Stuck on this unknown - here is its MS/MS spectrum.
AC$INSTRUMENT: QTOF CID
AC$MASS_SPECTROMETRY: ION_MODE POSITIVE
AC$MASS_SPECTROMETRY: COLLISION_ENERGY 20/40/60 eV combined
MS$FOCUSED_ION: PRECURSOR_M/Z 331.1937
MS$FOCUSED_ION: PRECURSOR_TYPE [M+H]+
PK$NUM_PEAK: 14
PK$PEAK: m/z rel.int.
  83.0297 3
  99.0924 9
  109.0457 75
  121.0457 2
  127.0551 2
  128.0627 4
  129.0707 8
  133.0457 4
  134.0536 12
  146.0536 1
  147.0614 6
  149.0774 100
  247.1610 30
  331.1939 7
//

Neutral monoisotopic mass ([M+H]+): 331.1937 - 1.0073 = 330.1864 Da
Of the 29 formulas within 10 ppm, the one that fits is C18H23FN4O (+2.5 ppm, RDBE 9).
Major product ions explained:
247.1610 C15H20FN2+, loss of C3H4N2O
149.0774 C10H10F+, loss of C8H14N4O
134.0536 C9H7F+, loss of C9H17N4O
109.0457 C7H6F+, loss of C11H18N4O; fluorobenzyl
99.0924 C5H11N2+, loss of C13H13FN2O
Spectrum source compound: n1oc(C2CN(CC3CC3c3ccc(F)cc3)CCN2C)nc1C, C18H23FN4O.
